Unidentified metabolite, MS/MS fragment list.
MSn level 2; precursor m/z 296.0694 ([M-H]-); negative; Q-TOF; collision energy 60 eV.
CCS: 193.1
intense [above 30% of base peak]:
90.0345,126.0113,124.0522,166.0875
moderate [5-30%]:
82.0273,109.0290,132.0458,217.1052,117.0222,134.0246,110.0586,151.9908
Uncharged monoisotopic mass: 297.0768. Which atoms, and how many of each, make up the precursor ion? C14H15ClNO4-. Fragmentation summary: 166.0875 C9H12NO2-; 126.0113 C6H5ClN-; 90.0345 C6H4N-. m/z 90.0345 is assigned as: C6H4N-. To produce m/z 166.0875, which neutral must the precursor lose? C5H3ClO2. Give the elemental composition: C14H16ClNO4. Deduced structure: O=C(CCC1CCCO1)Nc1ccc(C(=O)O)c(Cl)c1.
